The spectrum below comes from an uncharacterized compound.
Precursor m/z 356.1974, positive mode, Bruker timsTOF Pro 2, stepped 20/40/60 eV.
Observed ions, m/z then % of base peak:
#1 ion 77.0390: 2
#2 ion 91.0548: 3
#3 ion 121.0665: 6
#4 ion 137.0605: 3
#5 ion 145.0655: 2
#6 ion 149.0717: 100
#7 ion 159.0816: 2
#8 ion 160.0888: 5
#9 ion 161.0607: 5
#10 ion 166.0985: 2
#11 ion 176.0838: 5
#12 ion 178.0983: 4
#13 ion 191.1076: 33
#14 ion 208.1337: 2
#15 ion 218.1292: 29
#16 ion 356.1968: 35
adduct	[M+H]+
neutral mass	355.1896
precursor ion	C20H26N3O3+
formula	C20H25N3O3
smiles	COc1ccc(OC)c(C2CCCN2C(=O)c2[nH]nc3c2CCCC3)c1
